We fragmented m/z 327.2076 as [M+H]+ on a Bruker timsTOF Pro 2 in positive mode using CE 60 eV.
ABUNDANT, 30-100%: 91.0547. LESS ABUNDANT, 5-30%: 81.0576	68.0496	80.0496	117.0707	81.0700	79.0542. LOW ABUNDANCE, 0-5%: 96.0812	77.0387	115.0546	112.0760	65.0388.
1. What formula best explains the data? C20H26N2O2
2. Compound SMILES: CCc1onc(C)c1CNC(=O)C1CCCCC1c1ccccc1
